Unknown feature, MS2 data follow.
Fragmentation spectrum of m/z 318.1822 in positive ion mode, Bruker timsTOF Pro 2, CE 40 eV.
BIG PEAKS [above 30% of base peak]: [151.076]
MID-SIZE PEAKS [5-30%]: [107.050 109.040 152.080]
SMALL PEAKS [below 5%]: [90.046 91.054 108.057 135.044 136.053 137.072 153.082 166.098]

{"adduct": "[M+H]+", "neutral_mass": "317.1739", "precursor_ion": "C17H24N3O3+", "fragments": "151.076 C9H11O2+, 109.040 C5H5N2O+, 108.057 C5H6N3+, 107.050 C7H7O+", "diagnostic_ions": "107.050 = hydroxybenzyl, 91.054 = benzyl/tropylium", "formula": "C17H23N3O3", "rdbe": "8", "groups": "amide, methoxy, benzene ring, pyrazole", "smiles": "CCn1nc(C)cc1C(=O)N(C)Cc1ccc(OC)c(OC)c1"}
